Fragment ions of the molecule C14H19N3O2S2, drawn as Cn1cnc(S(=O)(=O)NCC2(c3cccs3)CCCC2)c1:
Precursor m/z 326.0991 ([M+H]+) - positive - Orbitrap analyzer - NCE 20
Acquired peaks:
174.0332 999
162.0330 993
97.0105 800
165.0731 623
326.0990 546
163.0171 114
81.0697 47
